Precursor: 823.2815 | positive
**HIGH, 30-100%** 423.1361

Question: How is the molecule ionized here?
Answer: [2M+Na]+
Question: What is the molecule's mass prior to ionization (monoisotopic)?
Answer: 400.1457
Question: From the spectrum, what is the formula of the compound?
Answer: C21H24N2O4S
Question: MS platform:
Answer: Bruker timsTOF Pro 2
Question: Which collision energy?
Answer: 60 eV
Question: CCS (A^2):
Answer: 279.0
